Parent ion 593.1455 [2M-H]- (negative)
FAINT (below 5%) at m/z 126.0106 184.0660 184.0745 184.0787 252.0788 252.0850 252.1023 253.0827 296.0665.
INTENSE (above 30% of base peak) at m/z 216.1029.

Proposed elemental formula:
C14H16ClNO4
Ring/double-bond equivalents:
7
SMILES:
OC(=O)c1cc(NC(=O)CC2(OC)CCC2)ccc1Cl
Which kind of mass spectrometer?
Bruker timsTOF Pro 2
CE:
60 eV
CCS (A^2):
236.8
